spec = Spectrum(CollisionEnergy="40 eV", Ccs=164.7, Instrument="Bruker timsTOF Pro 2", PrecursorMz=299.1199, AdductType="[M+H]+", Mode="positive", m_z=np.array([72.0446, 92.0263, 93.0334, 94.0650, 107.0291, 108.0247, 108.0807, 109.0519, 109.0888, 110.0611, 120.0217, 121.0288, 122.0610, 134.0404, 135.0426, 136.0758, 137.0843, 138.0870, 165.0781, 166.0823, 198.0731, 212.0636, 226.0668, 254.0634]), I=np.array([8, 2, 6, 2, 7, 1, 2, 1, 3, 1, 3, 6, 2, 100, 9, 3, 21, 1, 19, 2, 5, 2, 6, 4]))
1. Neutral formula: C17H15FN2O2
2. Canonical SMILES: CN(C)C(=O)c1ccc(OCc2ccc(F)cc2C#N)cc1
